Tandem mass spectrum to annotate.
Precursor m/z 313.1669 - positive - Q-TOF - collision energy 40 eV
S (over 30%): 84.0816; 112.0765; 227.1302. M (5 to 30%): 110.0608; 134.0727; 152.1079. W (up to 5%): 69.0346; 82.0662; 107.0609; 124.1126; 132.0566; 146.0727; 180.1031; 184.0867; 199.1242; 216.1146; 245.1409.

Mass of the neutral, [M+H]+ basis: 313.1669 - 1.0073 = 312.1596 Da
10 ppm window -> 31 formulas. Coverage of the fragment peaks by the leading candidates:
C14H21FN4O3 -0.5 ppm, 100%
C15H25N2O3P -2.1 ppm, 100%
C17H20N4O2 +3.2 ppm, 100%
Tie-break: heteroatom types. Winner C17H20N4O2 (+3.2 ppm, RDBE 10); runner-up C14H21FN4O3 needs more element kinds.
My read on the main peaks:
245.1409 C13H17N4O+, loss of C4H4O
227.1302 C13H15N4+, loss of C4H6O2
152.1079 C9H14NO+, loss of C8H7N3O
134.0727 C7H8N3+, loss of C10H13NO2
112.0765 C6H10NO+, loss of C11H11N3O
110.0608 C6H8NO+, loss of C11H13N3O
84.0816 C5H10N+, loss of C12H11N3O2; tetrahydropyridinium (piperidine type)
Fragment-to-structure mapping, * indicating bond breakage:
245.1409 *N1CCCC(C(=O)Nc2ccc3[nH]ncc3c2)C1
152.1079 *C1CCCN(C(=O)C2CC2)C1
134.0727 *Nc1ccc2[nH]ncc2c1
84.0816 *C1CCCN(*)C1
The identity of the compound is O=C(Nc1ccc2[nH]ncc2c1)C1CCCN(C(=O)C2CC2)C1, formula C17H20N4O2.
